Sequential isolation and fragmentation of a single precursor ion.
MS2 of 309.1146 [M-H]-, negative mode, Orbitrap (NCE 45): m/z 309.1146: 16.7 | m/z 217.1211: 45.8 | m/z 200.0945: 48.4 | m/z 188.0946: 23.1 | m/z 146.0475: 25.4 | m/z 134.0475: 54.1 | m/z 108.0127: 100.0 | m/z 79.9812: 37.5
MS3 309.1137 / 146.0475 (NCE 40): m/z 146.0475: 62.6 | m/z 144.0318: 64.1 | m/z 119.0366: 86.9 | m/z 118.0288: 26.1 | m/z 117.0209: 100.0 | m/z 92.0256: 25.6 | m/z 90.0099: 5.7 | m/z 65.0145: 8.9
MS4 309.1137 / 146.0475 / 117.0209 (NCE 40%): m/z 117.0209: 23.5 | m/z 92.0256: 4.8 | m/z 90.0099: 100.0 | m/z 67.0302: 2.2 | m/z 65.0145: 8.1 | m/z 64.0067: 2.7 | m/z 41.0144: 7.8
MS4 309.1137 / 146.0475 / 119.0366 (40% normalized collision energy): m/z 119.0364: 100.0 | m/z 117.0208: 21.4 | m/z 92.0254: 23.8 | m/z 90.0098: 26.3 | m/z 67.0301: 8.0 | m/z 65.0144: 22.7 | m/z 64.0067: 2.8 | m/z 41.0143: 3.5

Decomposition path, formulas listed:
C12H17N6O2S-, minus C6H13NO2S gives C6H4N5-, minus CH3N gives C5HN4-
C12H17N6O2S-, minus C6H13NO2S gives C6H4N5-, minus CHN gives C5H3N4-
{"formula": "C12H18N6O2S", "smiles": "C1CC(NS(=O)(=O)CC)CCN1c1ncnc2nc[nH]c12"}
